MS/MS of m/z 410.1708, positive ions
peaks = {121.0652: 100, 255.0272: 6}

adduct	[M+H]+
neutral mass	409.1638
formula	C22H23N3O5
fragments	121.0652 C8H9O+
diagnostic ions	121.0652 = methoxybenzyl
rdbe	13
groups	ester, methoxy, benzene ring, morpholine, pyrimidine
smiles	COC(=O)c1ccc2c(=O)n(Cc3ccc(OC)cc3)c(N3CCOCC3)nc2c1
name	METHYL 3-[(4-METHOXYPHENYL)METHYL]-2-(MORPHOLIN-4-YL)-4-OXO-3,4-DIHYDROQUINAZOLINE-7-CARBOXYLATE
instrument	Orbitrap ID-X
collision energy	NCE 20%
